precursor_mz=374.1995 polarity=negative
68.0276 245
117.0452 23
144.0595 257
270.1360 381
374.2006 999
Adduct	[M-H]-
Formula	C22H25N5O
Smiles	C(NC(=O)c1cccc(-n2cncn2)c1)C1CCN(CCc2ccccc2)C1
Instrument	Bruker timsTOF Pro 2
Collision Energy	20/40/60 eV combined
Ccs	201.2
